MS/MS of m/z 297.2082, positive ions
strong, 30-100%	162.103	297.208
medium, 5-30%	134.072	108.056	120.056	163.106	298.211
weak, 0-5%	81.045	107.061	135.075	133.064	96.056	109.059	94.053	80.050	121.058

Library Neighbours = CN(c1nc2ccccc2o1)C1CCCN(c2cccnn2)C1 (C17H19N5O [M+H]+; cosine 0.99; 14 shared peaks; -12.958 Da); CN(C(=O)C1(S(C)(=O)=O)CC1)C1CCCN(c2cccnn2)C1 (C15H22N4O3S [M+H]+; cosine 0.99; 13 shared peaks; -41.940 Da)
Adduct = [M+H]+
Formula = C18H24N4
Smiles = c1ccc(CCCNC2CCCN(c3cccnn3)C2)cc1
Instrument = Bruker timsTOF Pro 2
Collision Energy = stepped 20/40/60 eV
Ccs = 163.9
